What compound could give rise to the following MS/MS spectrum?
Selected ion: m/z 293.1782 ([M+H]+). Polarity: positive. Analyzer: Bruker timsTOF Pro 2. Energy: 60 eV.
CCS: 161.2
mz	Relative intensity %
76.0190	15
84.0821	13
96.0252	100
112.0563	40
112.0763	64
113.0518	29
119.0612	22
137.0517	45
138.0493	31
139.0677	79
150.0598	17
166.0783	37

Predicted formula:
C15H21FN4O
Annotated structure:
O=C(N1CCCCC1)N1CCN(c2ncccc2F)CC1
